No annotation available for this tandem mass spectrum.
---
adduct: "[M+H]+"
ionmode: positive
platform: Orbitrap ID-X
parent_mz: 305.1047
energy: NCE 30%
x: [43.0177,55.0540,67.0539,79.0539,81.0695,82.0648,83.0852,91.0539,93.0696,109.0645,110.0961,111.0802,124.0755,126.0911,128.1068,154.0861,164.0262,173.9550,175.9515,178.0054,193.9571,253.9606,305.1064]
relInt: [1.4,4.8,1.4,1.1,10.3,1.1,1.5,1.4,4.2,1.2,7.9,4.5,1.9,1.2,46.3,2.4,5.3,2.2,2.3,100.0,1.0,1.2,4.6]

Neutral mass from [M+H]+: 305.1047 - 1.0073 = 304.0974 Da.
Mass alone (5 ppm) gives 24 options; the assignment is C16H17ClN2O2, error -1.4 ppm, RDBE 9.
Top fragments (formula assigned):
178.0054 C9H5ClNO+, loss of C7H13NO
128.1068 C7H14NO+, loss of C9H4ClNO
111.0802 C7H11O+, loss of C9H7ClN2O
110.0961 C7H12N+, loss of C9H6ClNO2
93.0696 C7H9+, loss of C9H9ClN2O2
81.0695 C6H9+, loss of C10H9ClN2O2
55.0540 C4H7+, loss of C12H11ClN2O2
Q: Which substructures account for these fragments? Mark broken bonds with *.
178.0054 *C(=O)c1cc2ccc(Cl)cc2[nH]1
128.1068 *N1CC(C2CCOC2)C1
111.0802 *CC(C*)C1CCOC1
Hence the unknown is C1(C2CN(C(=O)c3cc4ccc(Cl)cc4[nH]3)C2)CCOC1, corresponding to C16H17ClN2O2.
